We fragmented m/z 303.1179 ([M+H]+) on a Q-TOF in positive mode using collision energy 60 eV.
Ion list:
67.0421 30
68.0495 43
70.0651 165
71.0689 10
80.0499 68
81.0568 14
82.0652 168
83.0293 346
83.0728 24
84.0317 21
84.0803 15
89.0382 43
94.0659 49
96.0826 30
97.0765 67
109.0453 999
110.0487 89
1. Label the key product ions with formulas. 109.0453 C7H6F+, 97.0765 C5H9N2+, 89.0382 C7H5+, 82.0652 C5H8N+, 80.0499 C5H6N+, 70.0651 C4H8N+, 68.0495 C4H6N+
2. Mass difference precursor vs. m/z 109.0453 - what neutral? C6H14N2O3S
3. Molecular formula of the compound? C13H19FN2O3S
4. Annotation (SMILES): Cc1cc(F)ccc1S(=O)(=O)N1CCC(O)(CN)CC1
